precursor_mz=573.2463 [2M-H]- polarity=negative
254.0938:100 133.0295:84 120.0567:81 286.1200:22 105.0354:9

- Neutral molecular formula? C15H17N3O3
- Rings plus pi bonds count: 9
- Assigned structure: COC(C(=O)N1CCc2[nH]ncc2C1)c1ccc(O)cc1
- Identity: 2-(4-hydroxyphenyl)-2-methoxy-1-{1H,4H,5H,6H,7H-pyrazolo[4,3-c]pyridin-5-yl}ethan-1-one
- Instrument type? Bruker timsTOF Pro 2
- CE: 40 eV
- CCS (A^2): 229.2
